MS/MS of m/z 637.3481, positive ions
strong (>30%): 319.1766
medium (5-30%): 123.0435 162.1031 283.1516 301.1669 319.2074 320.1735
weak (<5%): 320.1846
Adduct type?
[2M+H]+
Predicted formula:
C16H22N4O3
Does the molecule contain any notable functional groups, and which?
amide, alcohol, furan
Enter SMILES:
Cc1cc(C)c(C(=O)NCC2CC(c3nncn3C)CC2O)o1
Instrument:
Bruker timsTOF Pro 2
CE:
40 eV
CCS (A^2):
241.6
